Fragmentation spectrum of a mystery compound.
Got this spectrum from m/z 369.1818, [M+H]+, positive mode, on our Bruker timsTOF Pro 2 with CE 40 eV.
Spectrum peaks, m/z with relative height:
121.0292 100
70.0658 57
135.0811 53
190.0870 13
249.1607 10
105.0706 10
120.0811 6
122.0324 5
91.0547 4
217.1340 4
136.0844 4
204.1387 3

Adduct [M+H]+ -> M = 369.1818 - 1.0073 = 368.1745 Da
We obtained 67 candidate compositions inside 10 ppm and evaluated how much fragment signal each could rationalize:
C18H25FN2O5 -0.6 ppm, 100%
C14H24N8O2S +0.6 ppm, 98%
C21H24N2O4 +2.5 ppm, 100%
C15H25N6O3P +5.3 ppm, 100%
Fragment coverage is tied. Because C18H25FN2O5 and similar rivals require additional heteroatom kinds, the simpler C21H24N2O4 is chosen (+2.5 ppm; RDBE 11).
Product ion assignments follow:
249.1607 C14H21N2O2+, loss of C7H4O2
190.0870 C11H12NO2+, loss of C10H13NO2
135.0811 C9H11O+, loss of C12H14N2O3
121.0292 C7H5O2+, loss of C14H20N2O2
120.0811 C8H10N+, loss of C13H15NO4
105.0706 C8H9+, loss of C13H16N2O4
70.0658 C4H8N+, loss of C17H17NO4; pyrrolinium (proline/pyrrolidine immonium)
Here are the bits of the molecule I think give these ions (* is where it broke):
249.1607 *N1CCCC1C(=O)NCc1ccc(COC)cc1
190.0870 *C1CCCN1C(=O)c1ccccc1O
135.0811 *Cc1ccc(COC)cc1
121.0292 *C(=O)c1ccccc1O
Best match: COCc1ccc(CNC(=O)C2CCCN2C(=O)c2ccccc2O)cc1 [C21H24N2O4]
